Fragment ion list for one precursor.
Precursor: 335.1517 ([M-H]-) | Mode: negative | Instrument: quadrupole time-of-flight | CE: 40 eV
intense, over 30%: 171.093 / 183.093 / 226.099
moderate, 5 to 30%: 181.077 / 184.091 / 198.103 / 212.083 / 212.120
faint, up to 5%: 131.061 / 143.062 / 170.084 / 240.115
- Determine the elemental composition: C19H20N4O2
- Please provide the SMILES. c1c(C2CC2)noc1C(=O)N1CCCC1c1nc2cc(C)ccc2[nH]1
